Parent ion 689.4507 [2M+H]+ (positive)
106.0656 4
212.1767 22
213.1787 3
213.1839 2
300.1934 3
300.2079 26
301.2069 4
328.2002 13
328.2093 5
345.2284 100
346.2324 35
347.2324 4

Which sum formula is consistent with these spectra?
C19H28N4O2
Predicted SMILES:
CN1CCN(C(=O)C2CCCN(C(=O)C(N)c3ccccc3)C2)CC1
Which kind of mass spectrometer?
Bruker timsTOF Pro 2
Which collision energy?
stepped 20/40/60 eV
CCS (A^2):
267.8
